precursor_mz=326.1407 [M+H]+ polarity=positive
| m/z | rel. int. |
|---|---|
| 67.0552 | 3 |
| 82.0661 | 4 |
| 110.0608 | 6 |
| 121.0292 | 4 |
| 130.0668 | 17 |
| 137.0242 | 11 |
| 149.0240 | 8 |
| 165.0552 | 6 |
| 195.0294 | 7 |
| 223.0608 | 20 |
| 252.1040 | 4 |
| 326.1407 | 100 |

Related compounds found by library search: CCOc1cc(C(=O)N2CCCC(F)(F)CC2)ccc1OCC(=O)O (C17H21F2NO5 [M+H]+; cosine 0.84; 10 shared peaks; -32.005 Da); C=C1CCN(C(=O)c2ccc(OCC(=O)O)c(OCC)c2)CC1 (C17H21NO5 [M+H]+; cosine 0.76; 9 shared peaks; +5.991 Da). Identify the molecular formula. C16H20FNO5. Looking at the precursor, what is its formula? C16H21FNO5+. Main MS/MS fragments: 223.0608 C11H11O5+, 195.0294 C9H7O5+, 130.0668 C6H9FNO+. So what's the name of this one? rac-2-{2-ethoxy-4-[(3R,4R)-3-fluoro-4-methylpyrrolidine-1-carbonyl]phenoxy}acetic acid. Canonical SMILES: CCOc1cc(C(=O)N2CC(C)C(F)C2)ccc1OCC(=O)O. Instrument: Bruker timsTOF Pro 2. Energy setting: 20/40/60 eV combined. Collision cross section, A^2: 179.8.
